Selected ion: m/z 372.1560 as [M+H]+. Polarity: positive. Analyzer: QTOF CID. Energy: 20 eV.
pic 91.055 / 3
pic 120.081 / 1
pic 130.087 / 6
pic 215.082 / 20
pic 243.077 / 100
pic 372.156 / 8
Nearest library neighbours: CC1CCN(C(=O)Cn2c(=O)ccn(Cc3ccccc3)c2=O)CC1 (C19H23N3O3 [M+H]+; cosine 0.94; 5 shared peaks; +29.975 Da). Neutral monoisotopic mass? 371.1481. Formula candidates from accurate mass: C19H21N3O5 (+1.6 ppm), C16H25ClF3NO3 (+3.3 ppm), C17H26FN3OS2 (-3.8 ppm), C12H21F4N7S (-7.6 ppm); 83 CHNOPSFCl formulas within 10 ppm. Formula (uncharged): C19H21N3O5. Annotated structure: O=C(O)C1CCCN(C(=O)Cn2c(=O)ccn(Cc3ccccc3)c2=O)C1.
